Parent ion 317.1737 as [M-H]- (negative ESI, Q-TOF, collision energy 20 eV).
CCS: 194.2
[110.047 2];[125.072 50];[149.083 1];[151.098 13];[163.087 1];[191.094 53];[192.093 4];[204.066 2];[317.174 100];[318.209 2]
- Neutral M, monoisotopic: 318.1804
- Which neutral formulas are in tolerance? C15H22N6O2 (+1.7 ppm), C20H24F2O (+4.6 ppm), C10H22F4N6O (+5.8 ppm), C23H23F (+8.2 ppm), C16H31O2PS (+8.6 ppm); 24 CHNOPSFCl formulas within 10 ppm
- Proposed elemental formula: C15H22N6O2
- Tentative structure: c1(C)nn(C)c(C)c1OCC(=O)N1CCCCC1c1nc[nH]n1
- Which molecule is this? 1-[2-(1H-1,2,4-triazol-3-yl)piperidin-1-yl]-2-[(1,3,5-trimethyl-1H-pyrazol-4-yl)oxy]ethan-1-one
